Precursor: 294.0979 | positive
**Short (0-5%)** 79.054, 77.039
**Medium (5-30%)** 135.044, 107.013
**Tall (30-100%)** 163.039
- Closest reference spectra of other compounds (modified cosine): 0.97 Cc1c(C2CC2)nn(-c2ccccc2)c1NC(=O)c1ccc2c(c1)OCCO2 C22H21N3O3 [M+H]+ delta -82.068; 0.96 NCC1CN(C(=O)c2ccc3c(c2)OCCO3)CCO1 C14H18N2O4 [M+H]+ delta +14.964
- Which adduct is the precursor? [M+H]+
- So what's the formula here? C14H15NO6
- MS2 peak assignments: 163.039 C9H7O3+, 135.044 C8H7O2+, 107.013 C6H3O2+
- Proposed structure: C(=O)(O)C1CN(C(=O)c2ccc3c(c2)OCCO3)CCO1
- Instrument: Bruker timsTOF Pro 2
- Energy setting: 40 eV
- Collision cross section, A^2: 162.8
